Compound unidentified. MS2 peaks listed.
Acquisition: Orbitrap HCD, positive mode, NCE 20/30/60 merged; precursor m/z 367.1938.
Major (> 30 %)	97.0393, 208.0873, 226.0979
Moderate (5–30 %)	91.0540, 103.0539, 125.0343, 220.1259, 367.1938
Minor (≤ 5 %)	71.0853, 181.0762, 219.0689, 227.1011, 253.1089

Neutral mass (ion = [M+H-H2O]+): 367.1938 + 17.0033 = 384.1971 Da.
The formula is C19H25BN4O4 (+0.5 ppm, RDBE 10).
Diagnostic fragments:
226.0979 C13H12N3O+, loss of C6H12BNO2
208.0873 C13H10N3+, loss of C6H14BNO3
103.0539 C8H7+, loss of C11H17BN4O3
91.0540 C7H7+, loss of C12H17BN4O3; benzyl/tropylium
71.0853 C5H11+, loss of C14H13BN4O3
Chemical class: Carboxylic acids and derivatives / Amino acids, peptides, and analogues
The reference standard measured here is Bortezomib, C19H25BN4O4, CC(C)CC(NC(=O)C(Cc1ccccc1)NC(=O)c1cnccn1)B(O)O.
